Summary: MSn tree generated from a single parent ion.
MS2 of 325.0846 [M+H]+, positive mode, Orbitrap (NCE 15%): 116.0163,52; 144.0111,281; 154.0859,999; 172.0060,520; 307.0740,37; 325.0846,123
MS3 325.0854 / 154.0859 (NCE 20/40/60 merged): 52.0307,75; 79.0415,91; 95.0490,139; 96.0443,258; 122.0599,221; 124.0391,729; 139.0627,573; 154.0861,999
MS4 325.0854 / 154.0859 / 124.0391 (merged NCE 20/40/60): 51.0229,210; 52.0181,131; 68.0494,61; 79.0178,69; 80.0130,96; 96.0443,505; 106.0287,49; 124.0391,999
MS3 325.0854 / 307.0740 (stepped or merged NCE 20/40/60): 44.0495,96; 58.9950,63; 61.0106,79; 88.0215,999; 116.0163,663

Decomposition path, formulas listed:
C14H17N2O5S+, minus C6H5NO3S gives C8H12NO2+, minus C2H6 gives C6H6NO2+
C14H17N2O5S+, minus H2O gives C14H15N2O4S+
1. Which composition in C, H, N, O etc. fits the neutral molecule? C14H16N2O5S
2. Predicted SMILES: COc1ccc(NC(=O)CN2C(=O)CSCC2=O)c(OC)c1
